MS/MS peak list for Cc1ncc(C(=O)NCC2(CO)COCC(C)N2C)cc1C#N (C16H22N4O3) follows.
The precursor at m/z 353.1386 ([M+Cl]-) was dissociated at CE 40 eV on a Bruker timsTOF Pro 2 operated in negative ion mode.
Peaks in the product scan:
  Peak m/z  INTENSITY
  317.1617        703
  287.1522         34
  228.1035         46
  199.1054         28
  160.0559         38
  160.0509        234
  142.0872       1000
  117.0457        828
  110.0617         33
Collision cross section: 194.8
